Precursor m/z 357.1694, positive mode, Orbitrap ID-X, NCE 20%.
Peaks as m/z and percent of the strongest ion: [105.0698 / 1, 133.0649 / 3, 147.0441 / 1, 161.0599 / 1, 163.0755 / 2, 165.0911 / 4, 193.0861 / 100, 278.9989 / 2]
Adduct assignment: [M+H-H2O]+. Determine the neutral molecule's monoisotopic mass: 374.1729. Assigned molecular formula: C21H26O6. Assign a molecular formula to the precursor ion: C21H25O5+. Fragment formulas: 193.0861 C11H13O3+, 165.0911 C10H13O2+. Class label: Lignans, neolignans and related compounds. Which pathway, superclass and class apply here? Shikimates and Phenylpropanoids / Lignans. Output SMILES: C=CCc1cc(OC)c(OC(C)C(O)c2ccc(O)c(OC)c2)c(OC)c1. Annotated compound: Myrislignan. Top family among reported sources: Myristicaceae.
